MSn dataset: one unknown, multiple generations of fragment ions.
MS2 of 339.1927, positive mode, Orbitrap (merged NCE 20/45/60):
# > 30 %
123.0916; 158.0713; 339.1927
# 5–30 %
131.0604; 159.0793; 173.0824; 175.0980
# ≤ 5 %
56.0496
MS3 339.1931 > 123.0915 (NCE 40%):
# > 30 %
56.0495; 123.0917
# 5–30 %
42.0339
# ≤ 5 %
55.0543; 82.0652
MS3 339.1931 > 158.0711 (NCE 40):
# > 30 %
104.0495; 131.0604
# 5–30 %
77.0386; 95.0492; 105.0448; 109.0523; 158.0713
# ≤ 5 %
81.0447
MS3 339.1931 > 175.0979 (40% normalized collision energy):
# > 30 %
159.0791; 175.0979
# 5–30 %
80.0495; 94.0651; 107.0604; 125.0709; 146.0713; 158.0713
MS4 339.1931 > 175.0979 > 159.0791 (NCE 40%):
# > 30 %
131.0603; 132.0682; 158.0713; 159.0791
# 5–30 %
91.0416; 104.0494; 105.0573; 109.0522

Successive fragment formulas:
C18H23N6O+ -(C11H12N4O)-> C7H11N2+
C18H23N6O+ -(C9H15N3O)-> C9H8N3+
C18H23N6O+ -(C9H12N2O)-> C9H11N4+ -(H2N)-> C9H9N3+
Q: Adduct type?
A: [M+H]+
Q: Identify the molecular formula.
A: C18H22N6O
Q: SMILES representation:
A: C(NC(=O)CCc1c(C)nn(C)c1C)c1ccc(-n2ccnc2)nc1
